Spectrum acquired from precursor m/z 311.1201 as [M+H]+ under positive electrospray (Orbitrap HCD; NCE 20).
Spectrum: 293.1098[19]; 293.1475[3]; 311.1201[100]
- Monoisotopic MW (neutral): 310.1129
- Formulas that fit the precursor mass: C15H16F2N2O3 (-0.2 ppm), C20H19ClO (+1.2 ppm), C12H20ClF5O (+1.7 ppm), C12H23ClN2O3S (+3.3 ppm), C18H15FN2O2 (+3.4 ppm); 26 CHNOPSFCl formulas within 5 ppm
- Composition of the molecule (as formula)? C15H16F2N2O3
- Write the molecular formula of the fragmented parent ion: C15H17F2N2O3+
- Identify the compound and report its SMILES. CCCNc1c(F)cc2c(=O)c(C(=O)O)cn(CC)c2c1F
